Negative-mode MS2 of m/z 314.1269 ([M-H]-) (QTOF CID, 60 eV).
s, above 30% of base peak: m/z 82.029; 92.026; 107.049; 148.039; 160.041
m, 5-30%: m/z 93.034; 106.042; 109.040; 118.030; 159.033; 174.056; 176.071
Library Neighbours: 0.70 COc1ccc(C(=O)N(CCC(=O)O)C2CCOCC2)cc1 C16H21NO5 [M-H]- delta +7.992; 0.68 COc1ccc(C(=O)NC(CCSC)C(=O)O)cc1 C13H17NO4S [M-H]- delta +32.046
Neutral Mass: 315.1331
Formula: C15H17N5O3
Fragments: 160.041 C9H6NO2-, 118.030 C7H4NO-, 109.040 C5H5N2O-, 82.029 C4H4NO-
Rdbe: 10
Smiles: COc1cccc(C(=O)N2CCN(C(=O)c3c[nH]nn3)CC2)c1
